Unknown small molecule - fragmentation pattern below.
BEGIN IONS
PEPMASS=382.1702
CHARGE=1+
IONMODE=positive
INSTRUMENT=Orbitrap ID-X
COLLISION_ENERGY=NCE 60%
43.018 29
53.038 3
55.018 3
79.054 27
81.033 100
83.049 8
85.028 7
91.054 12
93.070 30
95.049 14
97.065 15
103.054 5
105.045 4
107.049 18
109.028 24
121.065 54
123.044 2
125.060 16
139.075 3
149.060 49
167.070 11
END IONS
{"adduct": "[M+NH4]+", "formula": "C15H24O10", "class": "Terpene glycosides", "name": "Harpagide", "smiles": "CC1(O)CC(O)C2(O)C=COC(OC3OC(CO)C(O)C(O)C3O)C12", "reported_from": "Scrophularia ningpoensis, Harpagophytum procumbens and 72 more"}
